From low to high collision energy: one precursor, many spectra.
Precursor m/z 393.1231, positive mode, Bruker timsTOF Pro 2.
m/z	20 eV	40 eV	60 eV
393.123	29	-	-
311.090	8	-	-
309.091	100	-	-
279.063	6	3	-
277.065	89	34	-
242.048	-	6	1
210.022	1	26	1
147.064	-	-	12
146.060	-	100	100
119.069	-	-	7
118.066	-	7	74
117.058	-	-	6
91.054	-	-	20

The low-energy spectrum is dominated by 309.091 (C14H17N2O4S+), the high-energy spectrum by 146.060 (C9H8NO+).
Selected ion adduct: [M+H]+. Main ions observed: 309.091 C14H17N2O4S+, 277.065 C13H13N2O3S+, 210.022 C9H8NO3S+, 146.060 C9H8NO+, 118.066 C8H8N+, 91.054 C7H7+. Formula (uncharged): C17H20N4O5S. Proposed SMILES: COC1CC(c2nc(C)no2)N(S(=O)(=O)c2ccc3c(c2)C(=O)NCC3)C1.
